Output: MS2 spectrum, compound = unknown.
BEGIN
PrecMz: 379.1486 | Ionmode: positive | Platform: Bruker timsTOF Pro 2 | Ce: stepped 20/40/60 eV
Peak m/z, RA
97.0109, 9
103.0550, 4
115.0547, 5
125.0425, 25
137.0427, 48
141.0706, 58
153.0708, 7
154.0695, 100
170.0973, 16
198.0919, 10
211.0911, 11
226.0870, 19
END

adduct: [M+H]+
formula: C22H22N2O2S
smiles: CC1c2ccsc2CCN1C(=O)CNC(=O)Cc1cccc2ccccc12
